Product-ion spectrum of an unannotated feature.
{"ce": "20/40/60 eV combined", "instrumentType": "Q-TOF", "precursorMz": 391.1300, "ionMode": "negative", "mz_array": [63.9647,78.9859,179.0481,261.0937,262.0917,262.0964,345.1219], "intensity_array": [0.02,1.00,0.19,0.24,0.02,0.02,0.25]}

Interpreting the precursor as [M+HCOO]- gives M = 391.1300 - 44.9982, i.e. 346.1318 Da.
Formula: C13H22N4O5S, +2.0 ppm, RDBE 5 (one of 80 candidates at 10 ppm).
Fragments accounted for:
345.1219 C13H21N4O5S-, loss of formic acid from the adduct (CH2O2)
261.0937 C10H17N2O4S-, loss of C4H6N2O3
179.0481 C5H11N2O3S-, loss of C9H12N2O4
78.9859 CH3O2S-, loss of C13H20N4O5
Which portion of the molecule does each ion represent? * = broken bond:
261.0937 *C1CCC(CN(CC(=O)NCC)S(C)(=O)=O)O1
179.0481 *N(CC(=O)NCC)S(C)(=O)=O
78.9859 *S(C)(=O)=O
Taken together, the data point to N-ethyl-2-(N-{[(2R,5S)-5-(3-methyl-1,2,4-oxadiazol-5-yl)oxolan-2-yl]methyl}methanesulfonamido)acetamide (C13H22N4O5S; Cc1noc(C2CCC(CN(CC(=O)NCC)S(C)(=O)=O)O2)n1).
